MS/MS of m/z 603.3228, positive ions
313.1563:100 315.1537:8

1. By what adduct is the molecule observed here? [2M+Na]+
2. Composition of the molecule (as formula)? C13H26N2O3S
3. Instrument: Bruker timsTOF Pro 2
4. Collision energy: 20 eV
5. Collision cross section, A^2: 238.9
